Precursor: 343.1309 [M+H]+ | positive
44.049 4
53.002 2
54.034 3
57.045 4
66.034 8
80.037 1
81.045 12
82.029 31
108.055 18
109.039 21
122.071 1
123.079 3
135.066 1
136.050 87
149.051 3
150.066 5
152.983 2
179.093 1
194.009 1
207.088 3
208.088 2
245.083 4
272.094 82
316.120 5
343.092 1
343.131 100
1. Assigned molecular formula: C16H15FN6O2
2. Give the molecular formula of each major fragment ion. 272.094 C13H11FN5O+; 108.055 C5H6N3+; 82.029 C4H4NO+
3. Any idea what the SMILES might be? CNC(=O)CN(C)c1ncncc1-c1nc(-c2ccccc2F)no1
4. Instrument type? Orbitrap ID-X, MSn scans merged into one pseudo-MS2
5. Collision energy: stepped or merged NCE 15/20/30/40/60
